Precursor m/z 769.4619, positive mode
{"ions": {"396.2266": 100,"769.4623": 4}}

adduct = [2M+Na]+
formula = C21H31N3O3
instrument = Bruker timsTOF Pro 2
collision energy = stepped 20/40/60 eV
ccs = 271.2
